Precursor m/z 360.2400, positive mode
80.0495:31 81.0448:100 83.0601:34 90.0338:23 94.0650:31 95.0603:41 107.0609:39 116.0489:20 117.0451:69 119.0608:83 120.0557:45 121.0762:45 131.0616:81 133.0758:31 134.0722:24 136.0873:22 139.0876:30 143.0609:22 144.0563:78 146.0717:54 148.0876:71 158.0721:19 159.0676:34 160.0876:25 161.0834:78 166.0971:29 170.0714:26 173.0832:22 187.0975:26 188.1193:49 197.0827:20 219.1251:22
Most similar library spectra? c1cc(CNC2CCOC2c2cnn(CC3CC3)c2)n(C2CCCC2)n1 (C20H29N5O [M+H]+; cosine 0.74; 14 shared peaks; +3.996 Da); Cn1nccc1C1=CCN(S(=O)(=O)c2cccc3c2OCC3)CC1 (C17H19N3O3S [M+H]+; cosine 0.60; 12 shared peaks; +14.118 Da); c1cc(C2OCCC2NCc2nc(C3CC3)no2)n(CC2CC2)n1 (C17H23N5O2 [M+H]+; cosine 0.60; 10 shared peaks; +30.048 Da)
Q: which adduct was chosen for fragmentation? [M+H]+
exact_mass_neutral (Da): 359.2321
Molecular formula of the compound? C19H29N5O2
MS2 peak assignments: 131.0616 C8H7N2+; 119.0608 C7H7N2+; 81.0448 C4H5N2+
Enter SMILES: COCCn1cc(C2OCCC2NCc2ccnn2C2CCCC2)cn1
Which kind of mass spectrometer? Bruker timsTOF Pro 2
Collision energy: 60 eV
CCS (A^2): 192.1
